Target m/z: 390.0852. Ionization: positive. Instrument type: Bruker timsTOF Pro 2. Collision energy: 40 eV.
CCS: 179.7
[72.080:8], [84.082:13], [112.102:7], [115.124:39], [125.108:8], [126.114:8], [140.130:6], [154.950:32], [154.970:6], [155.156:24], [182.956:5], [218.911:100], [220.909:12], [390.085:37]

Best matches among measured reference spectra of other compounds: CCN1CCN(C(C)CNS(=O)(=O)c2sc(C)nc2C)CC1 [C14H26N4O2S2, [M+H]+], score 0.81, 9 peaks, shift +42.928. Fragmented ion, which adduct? [M+H]+. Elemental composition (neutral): C15H24BrN3O2S. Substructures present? tertiary amine; sulfonamide; benzene ring; piperazine; aryl bromide. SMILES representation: CCN1CCN(C(C)CNS(=O)(=O)c2ccc(Br)cc2)CC1.
